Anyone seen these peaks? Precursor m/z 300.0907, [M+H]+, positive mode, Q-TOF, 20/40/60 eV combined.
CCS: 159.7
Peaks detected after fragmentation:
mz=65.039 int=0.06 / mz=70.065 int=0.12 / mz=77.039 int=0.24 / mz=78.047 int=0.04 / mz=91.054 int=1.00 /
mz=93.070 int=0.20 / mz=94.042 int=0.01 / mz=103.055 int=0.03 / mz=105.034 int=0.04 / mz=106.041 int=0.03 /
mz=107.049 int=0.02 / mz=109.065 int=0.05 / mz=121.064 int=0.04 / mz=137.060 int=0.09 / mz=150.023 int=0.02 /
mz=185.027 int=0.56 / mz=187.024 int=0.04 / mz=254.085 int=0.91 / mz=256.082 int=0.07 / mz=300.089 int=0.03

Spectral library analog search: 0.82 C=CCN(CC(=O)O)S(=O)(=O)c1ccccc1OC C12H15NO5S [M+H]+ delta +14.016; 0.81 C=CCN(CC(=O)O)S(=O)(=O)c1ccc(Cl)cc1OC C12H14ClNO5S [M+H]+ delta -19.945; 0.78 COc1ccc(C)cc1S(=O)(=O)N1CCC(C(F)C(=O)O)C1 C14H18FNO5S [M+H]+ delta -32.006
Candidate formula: C13H17NO5S
Can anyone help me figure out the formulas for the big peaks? 254.085 C12H16NO3S+, 185.027 C8H9O3S+, 91.054 C7H7+
Losses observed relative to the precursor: CH2O2 (formic acid (or H2O + CO)) to 254.085
Class-specific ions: 77.039 = phenyl; 70.065 = pyrrolinium (proline/pyrrolidine immonium)
Give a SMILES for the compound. COc1ccc(C)cc1S(=O)(=O)N1CCCC1C(=O)O
